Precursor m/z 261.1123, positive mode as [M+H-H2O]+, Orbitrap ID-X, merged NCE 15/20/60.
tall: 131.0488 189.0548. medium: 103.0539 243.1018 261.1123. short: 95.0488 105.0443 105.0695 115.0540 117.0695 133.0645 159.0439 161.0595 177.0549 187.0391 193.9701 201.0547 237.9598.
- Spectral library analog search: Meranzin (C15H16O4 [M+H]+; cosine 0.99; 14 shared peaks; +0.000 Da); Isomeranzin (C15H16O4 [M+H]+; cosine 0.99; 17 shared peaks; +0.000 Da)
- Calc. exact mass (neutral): 278.1154
- Which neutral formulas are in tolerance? C15H18O5 (+0.6 ppm), C13H20F2O2S (+1.4 ppm), C8H18N6O3S (-1.9 ppm); 11 CHNOPSFCl formulas within 5 ppm
- What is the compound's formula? C15H18O5
- Product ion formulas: 243.1018 C15H15O3+; 189.0548 C11H9O3+; 131.0488 C9H7O+; 103.0539 C8H7+
- Assign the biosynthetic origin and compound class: Shikimates and Phenylpropanoids / Coumarins
- What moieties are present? alcohol, methoxy, benzene ring
- Deduced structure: CC(C)(O)C(O)Cc1c(OC)ccc2ccc(=O)oc12
- Compound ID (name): Meranzin
- Which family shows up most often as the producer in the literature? Rutaceae
